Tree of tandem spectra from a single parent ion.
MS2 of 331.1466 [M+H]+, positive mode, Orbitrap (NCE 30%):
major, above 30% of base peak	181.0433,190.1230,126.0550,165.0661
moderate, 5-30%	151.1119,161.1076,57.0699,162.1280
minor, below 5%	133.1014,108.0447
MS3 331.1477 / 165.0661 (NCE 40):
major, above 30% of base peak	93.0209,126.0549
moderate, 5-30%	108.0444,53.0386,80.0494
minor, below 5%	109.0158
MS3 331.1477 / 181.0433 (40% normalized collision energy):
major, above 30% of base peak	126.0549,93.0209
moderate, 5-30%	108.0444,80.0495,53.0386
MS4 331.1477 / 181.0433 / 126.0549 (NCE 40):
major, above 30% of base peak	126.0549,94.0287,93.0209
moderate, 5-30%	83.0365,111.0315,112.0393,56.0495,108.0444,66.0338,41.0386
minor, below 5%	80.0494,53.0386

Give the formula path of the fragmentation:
C18H23N2O2S+, minus C10H14O gives C8H9N2OS+
formula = C18H22N2O2S
class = Benzenoids > Benzene and substituted derivatives > Phenylpropanes
name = Pyributicarb
smiles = COc1cccc(N(C)C(=S)Oc2cccc(C(C)(C)C)c2)n1
